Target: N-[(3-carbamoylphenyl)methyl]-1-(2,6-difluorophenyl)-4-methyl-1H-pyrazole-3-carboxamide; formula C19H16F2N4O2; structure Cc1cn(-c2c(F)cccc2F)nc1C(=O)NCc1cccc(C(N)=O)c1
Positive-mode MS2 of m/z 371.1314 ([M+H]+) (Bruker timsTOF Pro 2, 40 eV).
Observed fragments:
big peaks at m/z 134.0606,221.0527 [C11H7F2N2O+].
mid-size peaks at m/z 106.0656 [C7H8N+],354.1051 [C19H14F2N3O2+].
small peaks at m/z 79.0541 [C6H7+],119.0492 [C8H7O+],140.0314,144.0811,187.0867,306.1042 [C18H13FN3O+].
Ion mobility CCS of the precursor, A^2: 182.8
